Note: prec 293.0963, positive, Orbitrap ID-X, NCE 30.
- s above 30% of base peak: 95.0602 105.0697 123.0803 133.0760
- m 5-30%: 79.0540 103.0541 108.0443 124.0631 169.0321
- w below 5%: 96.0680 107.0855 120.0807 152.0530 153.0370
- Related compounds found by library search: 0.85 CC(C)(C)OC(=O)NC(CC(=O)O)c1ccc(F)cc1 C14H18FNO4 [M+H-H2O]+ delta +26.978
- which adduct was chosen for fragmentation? [M+H]+
- Candidate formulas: C9H19F3N2OS2 (-0.2 ppm), C14H13F5O (+1.3 ppm), C12H21O4PS (-2.7 ppm), C14H16N2O3S (+2.9 ppm), C10H15F2N4O2P (-3.6 ppm); 22 CHNOPSFCl formulas within 5 ppm
- Which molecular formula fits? C14H16N2O3S
- Formula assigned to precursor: C14H17N2O3S+
- Fragment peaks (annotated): 169.0321 C8H9O2S+; 124.0631 C6H8N2O+; 108.0443 C6H6NO+; 105.0697 C8H9+; 95.0602 C5H7N2+
- Predicted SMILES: Cc1ccc(S(=O)(=O)Nc2nocc2C2CC2)cc1C
